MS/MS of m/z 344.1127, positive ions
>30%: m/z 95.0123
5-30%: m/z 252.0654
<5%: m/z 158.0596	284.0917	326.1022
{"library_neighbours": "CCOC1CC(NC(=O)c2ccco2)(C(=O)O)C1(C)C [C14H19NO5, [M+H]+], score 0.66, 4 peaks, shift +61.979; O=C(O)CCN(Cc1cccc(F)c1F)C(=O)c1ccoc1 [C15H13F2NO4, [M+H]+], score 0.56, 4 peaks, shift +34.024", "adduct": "[M+H]+", "formula": "C18H17NO6", "smiles": "CCOC(=O)CN1C(=O)C(O)(CC(=O)c2ccco2)c2ccccc21", "name": "ethyl {3-[2-(furan-2-yl)-2-oxoethyl]-3-hydroxy-2-oxo-2,3-dihydro-1H-indol-1-yl}acetate", "instrument": "Orbitrap ID-X", "collision_energy": "20% (normalized)"}
